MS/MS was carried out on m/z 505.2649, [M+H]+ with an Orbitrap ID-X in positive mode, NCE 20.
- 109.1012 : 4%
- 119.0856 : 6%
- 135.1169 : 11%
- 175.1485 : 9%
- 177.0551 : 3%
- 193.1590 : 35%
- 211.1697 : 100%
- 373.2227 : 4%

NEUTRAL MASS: 504.2571
FORMULA: C24H40O11
CLASS: Fatty Acyls / Fatty acyl glycosides
NP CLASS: Terpenoids > Apocarotenoids > Apocarotenoids(ε-)
SMILES: CC1=CC(=O)CC(C)(C)C1CCC(C)OC1OC(COC2OCC(O)C(O)C2O)C(O)C(O)C1O
NAME: 2-Cyclohexen-1-one, 3,5,5-trimethyl-4-(3-((6-O-beta-D-xylopyranosyl-beta-D-glucopyranosyl)oxy)butyl)-
